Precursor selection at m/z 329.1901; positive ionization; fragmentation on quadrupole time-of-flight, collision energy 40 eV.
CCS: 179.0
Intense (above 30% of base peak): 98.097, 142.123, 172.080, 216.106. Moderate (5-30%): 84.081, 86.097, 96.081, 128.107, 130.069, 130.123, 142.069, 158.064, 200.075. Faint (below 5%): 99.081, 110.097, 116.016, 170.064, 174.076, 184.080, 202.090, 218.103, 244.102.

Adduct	[M+H]+
Formula	C16H28N2O3S
Smiles	COC1CN(C(=O)CSCC(=O)N2CCCCC2)CCC1C
